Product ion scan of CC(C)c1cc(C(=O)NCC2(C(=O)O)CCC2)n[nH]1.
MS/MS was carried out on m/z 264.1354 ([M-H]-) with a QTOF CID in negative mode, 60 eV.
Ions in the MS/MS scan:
93.0463 20 C5H5N2-
94.0532 31
109.0770 100 C6H9N2-
118.0414 50 C6H4N3-
119.0622 5 C7H7N2-
128.0735 5 C6H10NO2-
134.0728 27 C7H8N3-
CCS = 168.5
